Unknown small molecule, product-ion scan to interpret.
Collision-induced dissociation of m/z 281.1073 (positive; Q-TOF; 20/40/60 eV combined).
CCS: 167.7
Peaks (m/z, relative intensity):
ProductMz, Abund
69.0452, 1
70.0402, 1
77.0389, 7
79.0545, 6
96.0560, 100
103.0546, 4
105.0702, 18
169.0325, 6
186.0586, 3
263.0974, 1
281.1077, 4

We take [M+H]+, so the intact neutral weighs 281.1073 - 1.0073 = 280.1000 Da.
Of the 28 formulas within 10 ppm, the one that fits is C12H16N4O2S (+2.2 ppm, RDBE 7).
Going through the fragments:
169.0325 C8H9O2S+, loss of C4H8N4
105.0702 C8H9+, loss of C4H8N4O2S
103.0546 C8H7+, loss of C4H10N4O2S
96.0560 C4H6N3+, loss of C8H11NO2S
77.0389 C6H5+, loss of C6H12N4O2S; phenyl
Each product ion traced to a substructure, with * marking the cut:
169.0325 *S(=O)(=O)c1ccc(C)c(C)c1
105.0702 *c1ccc(C)c(C)c1
103.0546 *c1ccc(C)c(C)c1
96.0560 *C(C)c1nc[nH]n1
On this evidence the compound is 3,4-dimethyl-N-[1-(1H-1,2,4-triazol-3-yl)ethyl]benzene-1-sulfonamide (C12H16N4O2S), SMILES Cc1ccc(S(=O)(=O)NC(C)c2nc[nH]n2)cc1C.
